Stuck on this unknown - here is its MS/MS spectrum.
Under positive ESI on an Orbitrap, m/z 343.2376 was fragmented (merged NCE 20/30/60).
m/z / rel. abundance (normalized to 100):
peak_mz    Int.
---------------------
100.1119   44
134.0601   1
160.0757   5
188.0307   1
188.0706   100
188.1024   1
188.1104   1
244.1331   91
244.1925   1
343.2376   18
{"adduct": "[M+H]+", "neutral_mass": "342.2307", "fragments": "244.1331 C15H18NO2+, 188.0706 C11H10NO2+, 100.1119 C6H14N+", "formula": "C21H30N2O2", "smiles": "Cc1[nH]c2ccc(OCC(C)C)cc2c(=O)c1CN1CCC(C)CC1"}
